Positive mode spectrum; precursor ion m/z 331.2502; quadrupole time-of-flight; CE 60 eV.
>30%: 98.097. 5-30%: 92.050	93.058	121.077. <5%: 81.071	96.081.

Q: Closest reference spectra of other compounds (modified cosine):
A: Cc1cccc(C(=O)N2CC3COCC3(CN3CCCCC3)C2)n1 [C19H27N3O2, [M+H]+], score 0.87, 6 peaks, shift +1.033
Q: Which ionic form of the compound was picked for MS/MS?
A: [M+H]+
Q: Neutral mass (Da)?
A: 330.2420
Q: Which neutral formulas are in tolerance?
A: C17H35N2O2P (-2.1 ppm), C19H30N4O (+2.9 ppm), C14H30F4N4 (+6.9 ppm); 10 CHNOPSFCl formulas within 10 ppm
Q: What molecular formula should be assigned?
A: C19H30N4O
Q: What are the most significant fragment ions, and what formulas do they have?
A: 121.077 C7H9N2+; 98.097 C6H12N+; 92.050 C6H6N+
Q: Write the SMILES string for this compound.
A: O=C(CN(Cc1ccccn1)C1CCCNCC1)NCC1CCC1
